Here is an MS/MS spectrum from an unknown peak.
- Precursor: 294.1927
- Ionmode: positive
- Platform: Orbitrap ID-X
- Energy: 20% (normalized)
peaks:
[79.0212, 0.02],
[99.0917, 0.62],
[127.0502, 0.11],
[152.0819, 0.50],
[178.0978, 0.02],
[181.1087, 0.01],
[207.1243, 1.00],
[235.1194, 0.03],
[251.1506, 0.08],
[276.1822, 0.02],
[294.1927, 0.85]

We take [M+H]+, so the intact neutral weighs 294.1927 - 1.0073 = 293.1854 Da.
Of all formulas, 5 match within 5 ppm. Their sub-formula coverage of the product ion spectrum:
C14H23N5O2 +0.8 ppm, 99%
C14H31NOS2 +2.4 ppm, 48%
C9H24ClN9 +3.8 ppm, 94%
The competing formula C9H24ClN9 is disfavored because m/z 276.1822, explained by C14H23N5O2 as C14H22N5O+, is not a subformula ion of it.
Best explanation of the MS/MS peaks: C14H23N5O2 (+0.8 ppm, RDBE 6).
The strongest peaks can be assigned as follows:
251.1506 C12H19N4O2+, loss of C2H5N
235.1194 C11H15N4O2+, loss of C3H9N
207.1243 C10H15N4O+, loss of C4H9NO
152.0819 C7H10N3O+, loss of C7H14N2O
99.0917 C5H11N2+, loss of C9H13N3O2
Structure: CC(C)NC(=O)CN1CCN(C(=O)c2cn(C)cn2)CC1 (C14H23N5O2).
